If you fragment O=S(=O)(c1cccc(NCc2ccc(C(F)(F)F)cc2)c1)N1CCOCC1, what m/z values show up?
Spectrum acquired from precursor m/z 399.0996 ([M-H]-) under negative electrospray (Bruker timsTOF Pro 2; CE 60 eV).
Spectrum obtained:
strong (>30%): 145.0274 [C7H4F3-]
medium (5-30%): 64.9712 [HO2S-] 104.0497 [C7H6N-] 150.0238 [C4H8NO3S-]
weak (<5%): 120.0453 229.0717 249.0779
